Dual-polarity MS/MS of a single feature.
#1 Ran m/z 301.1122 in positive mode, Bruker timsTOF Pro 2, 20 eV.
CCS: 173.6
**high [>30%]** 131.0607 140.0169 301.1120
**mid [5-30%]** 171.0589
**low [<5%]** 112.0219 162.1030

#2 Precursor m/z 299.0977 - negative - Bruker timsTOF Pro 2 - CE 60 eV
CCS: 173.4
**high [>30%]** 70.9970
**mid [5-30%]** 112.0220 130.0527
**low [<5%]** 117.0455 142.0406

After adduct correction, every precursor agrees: 300.1049 from 301.1122 as [M+H]+; 300.1050 from 299.0977 as [M-H]-.
Which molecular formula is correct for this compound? C15H16N4OS. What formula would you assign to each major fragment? from the [M-H]- precursor, 142.0406 C8H4N3-, 130.0527 C8H6N2-, 117.0455 C7H5N2-, 112.0220 C5H6NS-. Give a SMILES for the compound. c1(CN(C)C(=O)c2sc(C)nc2C)nc2ccccc2[nH]1.
